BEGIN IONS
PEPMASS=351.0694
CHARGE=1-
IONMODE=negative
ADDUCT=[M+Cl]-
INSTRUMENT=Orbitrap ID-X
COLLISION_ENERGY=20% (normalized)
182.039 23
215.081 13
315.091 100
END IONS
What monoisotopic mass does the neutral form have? 316.0994
Formulas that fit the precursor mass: C15H13F5N2 (+0.3 ppm), C10H19F3N4S2 (-1.0 ppm), C10H20O11 (-1.8 ppm), C15H16N4O2S (+1.9 ppm), C11H21FO7S (+2.5 ppm); 28 CHNOPSFCl formulas within 5 ppm
Neutral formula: C15H16N4O2S
Candidate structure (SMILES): Cc1ccccc1NC(=O)N1CCN(c2nccs2)C(=O)C1
